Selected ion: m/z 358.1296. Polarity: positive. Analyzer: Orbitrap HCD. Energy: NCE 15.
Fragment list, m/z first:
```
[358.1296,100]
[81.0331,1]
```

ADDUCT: [M+H]+
FORMULA: C20H15N5O2
PRECURSOR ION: C20H16N5O2+
GROUPS: amide, pyridine, furan, pyrazole, alkyne
SMILES: C#CCNC(=O)c1cc(-c2cccnc2)nc2c1cnn2Cc1ccco1
